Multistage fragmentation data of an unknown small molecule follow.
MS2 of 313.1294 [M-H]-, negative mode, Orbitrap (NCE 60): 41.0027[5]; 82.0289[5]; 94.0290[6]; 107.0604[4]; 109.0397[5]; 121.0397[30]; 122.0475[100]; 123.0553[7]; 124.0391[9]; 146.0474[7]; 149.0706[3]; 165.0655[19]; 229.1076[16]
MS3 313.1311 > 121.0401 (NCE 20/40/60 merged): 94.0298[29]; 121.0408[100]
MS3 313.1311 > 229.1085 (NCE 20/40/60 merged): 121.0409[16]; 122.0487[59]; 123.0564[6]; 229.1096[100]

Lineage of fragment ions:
C16H17N4O3- -(C10H12N2O2)-> C6H5N2O-
C16H17N4O3- -(C4H4O2)-> C12H13N4O-
1. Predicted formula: C16H18N4O3
2. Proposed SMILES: CC(=O)Nc1ccc(Oc2ccc(NC(C)=O)c(N)c2)cc1N
